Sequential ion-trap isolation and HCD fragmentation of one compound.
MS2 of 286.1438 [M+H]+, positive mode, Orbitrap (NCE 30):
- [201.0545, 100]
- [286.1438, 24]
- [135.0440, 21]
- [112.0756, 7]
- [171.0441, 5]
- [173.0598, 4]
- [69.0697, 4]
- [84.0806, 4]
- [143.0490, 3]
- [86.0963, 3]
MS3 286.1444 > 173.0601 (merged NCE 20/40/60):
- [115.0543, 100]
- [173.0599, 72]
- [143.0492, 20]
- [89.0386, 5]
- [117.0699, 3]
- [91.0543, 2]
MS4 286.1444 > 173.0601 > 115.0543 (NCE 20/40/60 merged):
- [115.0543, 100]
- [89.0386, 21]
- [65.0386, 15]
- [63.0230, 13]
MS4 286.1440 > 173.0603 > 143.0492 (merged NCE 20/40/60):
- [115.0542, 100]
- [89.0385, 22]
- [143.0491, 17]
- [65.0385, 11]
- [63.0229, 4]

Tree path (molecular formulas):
C17H20NO3+ -(C6H11NO)-> C11H9O2+ -(C2H2O2)-> C9H7+
C17H20NO3+ -(C6H11NO)-> C11H9O2+ -(CH2O)-> C10H7O+
1. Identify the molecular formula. C17H19NO3
2. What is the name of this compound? piperine
3. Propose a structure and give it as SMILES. O1COc2cc(C=CC=CC(=O)N3CCCCC3)ccc21
4. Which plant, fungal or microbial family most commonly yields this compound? Piperaceae
